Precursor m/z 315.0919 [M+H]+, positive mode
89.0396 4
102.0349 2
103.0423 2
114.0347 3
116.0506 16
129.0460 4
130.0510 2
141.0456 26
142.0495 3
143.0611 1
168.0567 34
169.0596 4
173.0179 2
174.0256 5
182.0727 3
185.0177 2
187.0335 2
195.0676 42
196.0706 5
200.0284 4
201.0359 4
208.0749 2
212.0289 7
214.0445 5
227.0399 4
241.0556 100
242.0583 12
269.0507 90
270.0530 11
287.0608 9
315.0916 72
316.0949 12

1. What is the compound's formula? C15H14N4O2S
2. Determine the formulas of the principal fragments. 287.0608 C13H11N4O2S+, 269.0507 C13H9N4OS+, 241.0556 C12H9N4S+, 212.0289 C11H6N3S+, 195.0676 C11H7N4+
3. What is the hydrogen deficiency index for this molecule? 11
4. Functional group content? ester, thioether, benzene ring, pyrazole, pyrimidine
5. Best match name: ethyl 2-({1-phenyl-1H-pyrazolo[3,4-d]pyrimidin-4-yl}sulfanyl)acetate
6. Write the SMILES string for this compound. c1nc(SCC(=O)OCC)c2cnn(-c3ccccc3)c2n1
7. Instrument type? Bruker timsTOF Pro 2
8. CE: stepped 20/40/60 eV
9. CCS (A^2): 172.6
